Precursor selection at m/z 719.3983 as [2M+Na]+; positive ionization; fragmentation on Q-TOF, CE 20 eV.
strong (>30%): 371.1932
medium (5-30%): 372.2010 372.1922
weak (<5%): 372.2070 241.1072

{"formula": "C19H28N2O4", "precursor_ion": "C38H56N4NaO8+", "rdbe": "7"}
